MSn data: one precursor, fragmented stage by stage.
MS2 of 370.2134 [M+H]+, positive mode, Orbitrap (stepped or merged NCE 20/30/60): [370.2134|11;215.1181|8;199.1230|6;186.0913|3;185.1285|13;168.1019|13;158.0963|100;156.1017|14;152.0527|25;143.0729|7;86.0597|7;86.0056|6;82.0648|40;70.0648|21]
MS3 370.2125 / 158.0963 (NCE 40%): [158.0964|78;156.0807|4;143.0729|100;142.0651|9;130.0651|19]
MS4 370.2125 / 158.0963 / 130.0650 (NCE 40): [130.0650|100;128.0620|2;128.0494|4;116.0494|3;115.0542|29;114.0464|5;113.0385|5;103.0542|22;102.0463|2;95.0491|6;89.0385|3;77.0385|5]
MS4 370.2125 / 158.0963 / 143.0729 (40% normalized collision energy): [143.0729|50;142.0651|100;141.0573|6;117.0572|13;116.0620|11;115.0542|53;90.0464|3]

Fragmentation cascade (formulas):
C21H28N3O3+, minus C10H16N2O3 gives C11H12N+, minus C2H4 gives C9H8N+
C21H28N3O3+, minus C10H16N2O3 gives C11H12N+, minus CH3 gives C10H9N+
Formula	C21H27N3O3
Smiles	CCc1cccc2c(CC(=O)N3CCC4(CC3)NC(=O)C(CC)O4)c[nH]c12
